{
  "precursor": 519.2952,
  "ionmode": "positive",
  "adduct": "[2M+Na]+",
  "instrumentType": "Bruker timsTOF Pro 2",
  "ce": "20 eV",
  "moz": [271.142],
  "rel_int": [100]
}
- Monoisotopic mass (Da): 248.1525
- MolecularFormula: C14H20N2O2
- Major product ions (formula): 271.142 C14H20N2NaO2+
